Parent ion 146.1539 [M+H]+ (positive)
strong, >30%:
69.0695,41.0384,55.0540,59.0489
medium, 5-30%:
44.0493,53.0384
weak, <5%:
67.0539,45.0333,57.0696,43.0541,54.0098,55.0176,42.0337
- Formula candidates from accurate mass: C8H19NO (-0.3 ppm)
- So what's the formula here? C8H19NO
- Instrument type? Orbitrap ID-X
- CE: 60% (normalized)
